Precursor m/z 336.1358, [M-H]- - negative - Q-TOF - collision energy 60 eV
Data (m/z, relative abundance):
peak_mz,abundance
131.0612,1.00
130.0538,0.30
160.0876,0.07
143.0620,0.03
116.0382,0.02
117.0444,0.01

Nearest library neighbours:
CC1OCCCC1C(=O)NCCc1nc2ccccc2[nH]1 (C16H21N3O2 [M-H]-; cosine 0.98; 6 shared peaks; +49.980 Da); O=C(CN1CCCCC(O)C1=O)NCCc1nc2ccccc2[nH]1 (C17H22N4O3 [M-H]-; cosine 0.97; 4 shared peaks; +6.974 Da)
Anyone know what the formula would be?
C19H19N3O3
Assigned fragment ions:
160.0876 C9H10N3-, 143.0620 C9H7N2-, 131.0612 C8H7N2-, 130.0538 C8H6N2-
Q: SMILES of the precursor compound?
c1cc(C(=O)O)ccc1CCC(=O)NCCc1nc2ccccc2[nH]1
